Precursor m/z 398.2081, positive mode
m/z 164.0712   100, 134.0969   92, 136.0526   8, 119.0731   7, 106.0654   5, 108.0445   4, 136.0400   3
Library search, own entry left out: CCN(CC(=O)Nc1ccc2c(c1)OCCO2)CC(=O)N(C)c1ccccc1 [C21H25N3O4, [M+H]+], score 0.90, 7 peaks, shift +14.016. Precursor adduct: [M+H]+. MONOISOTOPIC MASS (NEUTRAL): 397.2002. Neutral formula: C22H27N3O4. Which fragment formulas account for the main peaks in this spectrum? 164.0712 C9H10NO2+, 136.0526 C6H6N3O+, 136.0400 C7H6NO2+, 134.0969 C9H12N+, 119.0731 C8H9N+, 108.0445 C6H6NO+, 106.0654 C7H8N+. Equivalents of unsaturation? 11. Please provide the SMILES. CCc1ccc(NC(=O)CN(CC)CC(=O)Nc2ccc3c(c2)OCCO3)cc1. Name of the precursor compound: 2-({[(2,3-dihydro-1,4-benzodioxin-6-yl)carbamoyl]methyl}(ethyl)amino)-N-(4-ethylphenyl)acetamide. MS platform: Bruker timsTOF Pro 2. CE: 60 eV. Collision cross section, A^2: 205.6.
